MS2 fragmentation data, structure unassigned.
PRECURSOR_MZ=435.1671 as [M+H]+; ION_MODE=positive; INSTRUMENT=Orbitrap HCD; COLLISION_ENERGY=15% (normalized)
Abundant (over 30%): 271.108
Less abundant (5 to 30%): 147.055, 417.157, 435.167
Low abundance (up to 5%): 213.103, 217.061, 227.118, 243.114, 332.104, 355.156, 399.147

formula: C23H22N4O5
smiles: CC1(C)NC2N(C1=O)c1ccccc1C2(O)CC(C(=O)O)n1cnc2ccccc2c1=O
name: Tryptoquivaline Q
